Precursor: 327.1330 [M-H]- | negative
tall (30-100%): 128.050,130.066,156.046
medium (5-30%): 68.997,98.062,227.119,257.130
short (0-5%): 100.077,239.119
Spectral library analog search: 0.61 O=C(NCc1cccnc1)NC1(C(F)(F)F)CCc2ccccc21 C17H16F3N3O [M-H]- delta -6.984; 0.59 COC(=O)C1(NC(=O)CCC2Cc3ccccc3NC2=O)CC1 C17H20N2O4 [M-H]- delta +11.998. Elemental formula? C16H19F3N2O2. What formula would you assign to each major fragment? 156.046 C10H6NO-, 130.066 C9H8N-, 128.050 C9H6N-. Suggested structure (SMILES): O=C(NC1(C(F)(F)F)CCc2ccccc21)N1CCCC1CO. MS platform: Bruker timsTOF Pro 2. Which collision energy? 40 eV. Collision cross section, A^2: 170.9.
